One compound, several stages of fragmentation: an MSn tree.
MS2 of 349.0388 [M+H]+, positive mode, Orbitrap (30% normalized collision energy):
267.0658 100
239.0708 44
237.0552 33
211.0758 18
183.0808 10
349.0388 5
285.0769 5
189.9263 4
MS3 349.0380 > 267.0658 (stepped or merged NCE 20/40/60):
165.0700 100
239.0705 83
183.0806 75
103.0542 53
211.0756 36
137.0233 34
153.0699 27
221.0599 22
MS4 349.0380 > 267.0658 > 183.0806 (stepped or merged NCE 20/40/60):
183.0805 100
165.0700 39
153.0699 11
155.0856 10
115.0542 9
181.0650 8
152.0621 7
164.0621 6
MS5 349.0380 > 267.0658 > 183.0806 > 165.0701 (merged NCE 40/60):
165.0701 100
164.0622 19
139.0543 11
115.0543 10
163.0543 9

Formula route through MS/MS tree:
C16H13O7S+ -(H2O3S)-> C16H11O4+
FORMULA	C16H12O7S
SMILES	c1cc(OC)c(S(=O)(=O)O)cc1-c1coc2cc(O)ccc2c1=O
